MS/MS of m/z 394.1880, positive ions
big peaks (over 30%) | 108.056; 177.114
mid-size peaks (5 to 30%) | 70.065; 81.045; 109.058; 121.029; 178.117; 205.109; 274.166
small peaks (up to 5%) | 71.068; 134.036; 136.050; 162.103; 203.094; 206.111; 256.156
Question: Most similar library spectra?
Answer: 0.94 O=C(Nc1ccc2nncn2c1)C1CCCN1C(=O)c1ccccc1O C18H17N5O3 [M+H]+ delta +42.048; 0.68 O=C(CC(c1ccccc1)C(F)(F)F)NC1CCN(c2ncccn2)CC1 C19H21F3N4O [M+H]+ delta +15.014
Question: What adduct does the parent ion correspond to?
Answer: [M+H]+
Question: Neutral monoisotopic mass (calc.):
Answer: 393.1801
Question: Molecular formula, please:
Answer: C21H23N5O3
Question: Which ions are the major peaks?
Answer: 274.166 C14H20N5O+, 205.109 C10H13N4O+, 203.094 C10H11N4O+, 177.114 C9H13N4+, 121.029 C7H5O2+, 81.045 C4H5N2+, 70.065 C4H8N+
Question: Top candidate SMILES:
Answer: CC(C)c1nnc2ccc(NC(=O)C3CCCN3C(=O)c3ccccc3O)cn12
Question: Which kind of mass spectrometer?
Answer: Bruker timsTOF Pro 2
Question: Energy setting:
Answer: 60 eV
Question: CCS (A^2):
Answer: 202.8
